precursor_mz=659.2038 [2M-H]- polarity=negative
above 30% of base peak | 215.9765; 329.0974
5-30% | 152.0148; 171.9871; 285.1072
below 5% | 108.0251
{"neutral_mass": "330.1050", "formula": "C14H19FN2O4S", "smiles": "N(C)(C1CCCCC1)S(=O)(=O)Nc1ccc(F)c(C(=O)O)c1", "instrument": "Bruker timsTOF Pro 2", "collision_energy": "40 eV", "ccs": "240.0"}
